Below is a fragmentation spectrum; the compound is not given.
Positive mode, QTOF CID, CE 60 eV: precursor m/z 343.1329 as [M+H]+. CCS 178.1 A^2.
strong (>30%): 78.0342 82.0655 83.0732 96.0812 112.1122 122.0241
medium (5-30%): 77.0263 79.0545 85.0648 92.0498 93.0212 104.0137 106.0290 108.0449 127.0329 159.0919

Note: [M+H]+ assumed; M = 343.1329 - 1.0073 = 342.1256 Da.
Got 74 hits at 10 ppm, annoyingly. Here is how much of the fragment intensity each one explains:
C14H20FN4O3P -0.2 ppm, 100%
C15H20ClFN4O2 -0.8 ppm, 100%
C13H16F2N6O3 +1.3 ppm, 100%
C15H22N2O5S +2.0 ppm, 100%
Fragments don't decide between C15H22N2O5S and C13H16F2N6O3 here. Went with C15H22N2O5S (+2.0 ppm, RDBE 6).
Main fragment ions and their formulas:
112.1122 C7H14N+, loss of C8H9NO5S
96.0812 C6H10N+, loss of C9H13NO5S
83.0732 C5H9N+, loss of C10H14NO5S
82.0655 C5H8N+, loss of C10H15NO5S
78.0342 C5H4N+, loss of C10H19NO5S
Substructures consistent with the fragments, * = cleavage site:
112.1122 *N1CCCC1(*)CCC
78.0342 *c1ccc(*)nc1
Candidate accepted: CCCC1(COC)CCCN1S(=O)(=O)c1ccc(C(=O)O)nc1, C15H22N2O5S.
